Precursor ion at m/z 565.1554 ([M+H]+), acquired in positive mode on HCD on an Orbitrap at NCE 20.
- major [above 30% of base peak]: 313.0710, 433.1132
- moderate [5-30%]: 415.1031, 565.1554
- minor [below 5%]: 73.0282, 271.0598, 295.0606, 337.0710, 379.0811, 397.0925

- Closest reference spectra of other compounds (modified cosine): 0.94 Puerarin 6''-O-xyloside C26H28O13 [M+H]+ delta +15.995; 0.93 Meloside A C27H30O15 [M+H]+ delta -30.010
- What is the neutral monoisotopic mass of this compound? 564.1479
- MolecularFormula: C26H28O14
- Write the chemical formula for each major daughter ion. 433.1132 C21H21O10+; 415.1031 C21H19O9+; 313.0710 C17H13O6+
- Class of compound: Isoflavonoids / Isoflavonoid C-glycosides
- Proposed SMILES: O=c1c(-c2ccc(O)cc2)coc2c(C3OC(CO)C(O)C(OC4OCC(O)C(O)C4O)C3O)c(O)cc(O)c12
